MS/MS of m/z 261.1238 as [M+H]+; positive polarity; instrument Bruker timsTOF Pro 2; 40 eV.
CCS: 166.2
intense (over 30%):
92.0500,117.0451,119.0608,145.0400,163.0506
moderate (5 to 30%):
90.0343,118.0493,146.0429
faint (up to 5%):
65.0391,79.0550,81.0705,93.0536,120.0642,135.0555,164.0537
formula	C14H16N2O3
smiles	O=C(OCC1CCCOC1)c1cccc2[nH]ncc12
